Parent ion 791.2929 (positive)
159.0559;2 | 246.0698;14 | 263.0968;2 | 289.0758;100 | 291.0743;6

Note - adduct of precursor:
[2M+H]+
Q: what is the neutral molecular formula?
C20H21N5O2S
Ion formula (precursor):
C40H43N10O4S2+
functional_groups:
amide, imide, urea, thioether, benzene ring
Top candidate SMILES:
CCn1c(SCC(=O)NC(=O)NCc2ccccc2)nnc1-c1ccccc1
Instrument:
Bruker timsTOF Pro 2
Collision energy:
60 eV
Collision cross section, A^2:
263.7
